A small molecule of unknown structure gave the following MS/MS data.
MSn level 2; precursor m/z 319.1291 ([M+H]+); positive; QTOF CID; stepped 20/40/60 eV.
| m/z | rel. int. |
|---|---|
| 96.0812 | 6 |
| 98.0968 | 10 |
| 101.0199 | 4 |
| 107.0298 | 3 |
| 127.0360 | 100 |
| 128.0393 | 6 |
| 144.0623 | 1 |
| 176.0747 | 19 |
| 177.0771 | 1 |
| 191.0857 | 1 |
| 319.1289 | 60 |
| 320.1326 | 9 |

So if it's [M+H]+, the molecule itself is 319.1291 - 1.0073 = 318.1218 Da.
Taking C14H20F2N2O2S from the 58 candidates at 10 ppm (+1.5 ppm error, RDBE 5).
Major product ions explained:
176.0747 C7H14NO2S+, loss of C7H7F2N
127.0360 C7H5F2+, loss of C7H16N2O2S
98.0968 C6H12N+, loss of C8H9F2NO2S
96.0812 C6H10N+, loss of C8H11F2NO2S
Rough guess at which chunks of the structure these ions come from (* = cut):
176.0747 *C1CCN(S(C)(=O)=O)CC1C
127.0360 *Cc1ccc(F)cc1F
98.0968 *C1CCN(*)CC1C
96.0812 *C1CCN(*)CC1C
Compound: CC1CN(S(C)(=O)=O)CCC1NCc1ccc(F)cc1F; Formula: C14H20F2N2O2S
